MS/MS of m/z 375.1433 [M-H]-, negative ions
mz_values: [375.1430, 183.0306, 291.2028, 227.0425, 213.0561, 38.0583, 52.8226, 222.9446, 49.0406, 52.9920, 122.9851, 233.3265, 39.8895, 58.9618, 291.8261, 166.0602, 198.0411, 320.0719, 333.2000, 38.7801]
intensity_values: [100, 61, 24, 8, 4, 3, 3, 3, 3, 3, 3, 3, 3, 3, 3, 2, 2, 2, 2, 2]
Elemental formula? C19H19F3N4O
Elucidated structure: Cc1nn(C)cc1C1CCCN1C(=O)c1cc2ccc(C(F)(F)F)cc2[nH]1
Name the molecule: 2-[2-(1,3-dimethyl-1H-pyrazol-4-yl)pyrrolidine-1-carbonyl]-6-(trifluoromethyl)-1H-indole
Instrument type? Bruker timsTOF Pro 2
Which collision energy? 40 eV
CCS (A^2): 196.9
